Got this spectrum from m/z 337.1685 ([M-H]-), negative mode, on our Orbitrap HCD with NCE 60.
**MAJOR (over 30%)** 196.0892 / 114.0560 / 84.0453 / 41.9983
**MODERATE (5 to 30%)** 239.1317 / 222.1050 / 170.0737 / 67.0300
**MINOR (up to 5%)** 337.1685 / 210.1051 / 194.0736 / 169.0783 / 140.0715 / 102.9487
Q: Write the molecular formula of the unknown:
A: C16H23FN4O3
Q: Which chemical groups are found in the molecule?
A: amide; aniline nitrogen; piperazine; pyrimidine; aryl fluoride
Q: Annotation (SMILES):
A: N1(c2nc(C(C)C)c(F)c(=O)[nH]2)CCN(C(=O)C2CCOC2)CC1
Q: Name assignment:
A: 5-fluoro-2-[4-(oxolane-3-carbonyl)piperazin-1-yl]-6-(propan-2-yl)-3,4-dihydropyrimidin-4-one
